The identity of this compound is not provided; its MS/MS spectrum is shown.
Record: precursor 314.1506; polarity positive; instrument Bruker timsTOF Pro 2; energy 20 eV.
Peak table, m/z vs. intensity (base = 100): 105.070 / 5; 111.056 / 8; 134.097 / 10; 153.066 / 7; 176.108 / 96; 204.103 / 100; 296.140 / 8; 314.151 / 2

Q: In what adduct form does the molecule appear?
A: [M+H]+
Q: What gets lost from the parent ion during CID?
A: H2O (water) to 296.140
Q: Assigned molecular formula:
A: C17H19N3O3
Q: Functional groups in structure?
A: amide, phenol, benzene ring, pyridine
Q: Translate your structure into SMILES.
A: CC(=O)N(CCc1ccccc1)CC(=O)Nc1ncccc1O
